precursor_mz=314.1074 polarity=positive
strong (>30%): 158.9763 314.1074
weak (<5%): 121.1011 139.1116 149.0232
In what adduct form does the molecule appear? [M+H]+
Formulas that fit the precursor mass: C16H21Cl2NO (+0.3 ppm), C14H17ClFN3O2 (+2.5 ppm), C10H10F3N9 (-3.2 ppm); 21 CHNOPSFCl formulas within 5 ppm
Molecular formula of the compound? C16H21Cl2NO
Top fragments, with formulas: 158.9763 C7H5Cl2+; 139.1116 C9H15O+; 121.1011 C9H13+
Elucidated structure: O=C(CCC1CCCCC1)NCc1ccc(Cl)c(Cl)c1
Which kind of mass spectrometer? Orbitrap ID-X
CE: NCE 20%
